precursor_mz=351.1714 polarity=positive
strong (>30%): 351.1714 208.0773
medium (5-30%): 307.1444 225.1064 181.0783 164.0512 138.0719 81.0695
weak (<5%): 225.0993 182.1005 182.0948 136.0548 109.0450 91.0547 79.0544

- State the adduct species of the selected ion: [M+H]+
- What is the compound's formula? C18H23FN2O4
- Predicted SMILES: O=C(NC1CCC(C(=O)O)CC1)c1ccc(N2CCOCC2)c(F)c1
- Instrument: Bruker timsTOF Pro 2
- Collision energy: stepped 20/40/60 eV
- Collision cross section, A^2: 194.2
